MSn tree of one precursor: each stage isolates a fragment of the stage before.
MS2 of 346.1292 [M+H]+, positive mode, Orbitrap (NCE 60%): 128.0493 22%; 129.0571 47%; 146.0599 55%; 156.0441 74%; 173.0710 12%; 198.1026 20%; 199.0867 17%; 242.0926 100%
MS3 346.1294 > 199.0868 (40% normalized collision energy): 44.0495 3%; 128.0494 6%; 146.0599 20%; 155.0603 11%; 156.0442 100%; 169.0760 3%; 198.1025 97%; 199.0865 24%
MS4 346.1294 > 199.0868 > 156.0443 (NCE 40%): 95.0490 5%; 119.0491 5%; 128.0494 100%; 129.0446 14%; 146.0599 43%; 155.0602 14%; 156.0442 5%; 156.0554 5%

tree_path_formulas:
C19H16N5O2+ -(C7H5N3O)-> C12H11N2O+ -(C2H5N)-> C10H6NO+
formula	C19H15N5O2
smiles	O=C(NCCn1nnc2ccccc2c1=O)c1ccc2ncccc2c1
